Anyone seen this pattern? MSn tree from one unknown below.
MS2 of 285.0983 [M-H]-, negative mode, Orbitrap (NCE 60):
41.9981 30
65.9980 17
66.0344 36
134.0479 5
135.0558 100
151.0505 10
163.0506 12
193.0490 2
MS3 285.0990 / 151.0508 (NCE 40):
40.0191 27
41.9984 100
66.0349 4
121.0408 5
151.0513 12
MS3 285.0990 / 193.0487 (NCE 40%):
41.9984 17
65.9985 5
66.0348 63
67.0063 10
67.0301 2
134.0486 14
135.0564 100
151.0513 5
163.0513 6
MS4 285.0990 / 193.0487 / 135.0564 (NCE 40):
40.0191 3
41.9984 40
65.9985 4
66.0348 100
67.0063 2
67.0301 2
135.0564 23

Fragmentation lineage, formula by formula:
C14H13N4O3-, minus C7H6N2O gives C7H7N2O2-
C14H13N4O3-, minus C6H6N gives C8H7N3O3-, minus CNO2 gives C7H7N2O-
So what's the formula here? C14H14N4O3. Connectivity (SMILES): O=C(NOCc1cccnc1)c1cc(=O)[nH]c(C2CC2)n1.
